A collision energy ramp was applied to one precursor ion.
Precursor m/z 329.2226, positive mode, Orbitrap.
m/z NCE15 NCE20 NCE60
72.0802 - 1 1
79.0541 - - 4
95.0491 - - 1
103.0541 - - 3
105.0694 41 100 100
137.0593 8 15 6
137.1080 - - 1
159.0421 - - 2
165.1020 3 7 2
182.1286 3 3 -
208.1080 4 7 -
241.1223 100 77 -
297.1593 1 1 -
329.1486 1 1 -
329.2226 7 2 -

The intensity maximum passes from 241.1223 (C16H17O2+) at low energy to 105.0694 (C8H9+) at high energy.
Q: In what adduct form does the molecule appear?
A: [M+H]+
Q: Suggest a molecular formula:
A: C20H28N2O2
Q: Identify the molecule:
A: N-[2-(dimethylamino)ethyl]-N-[3-methoxy-4-(2-phenylethoxy)benzyl]amine
Q: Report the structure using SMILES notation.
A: COc1cc(CNCCN(C)C)ccc1OCCc1ccccc1
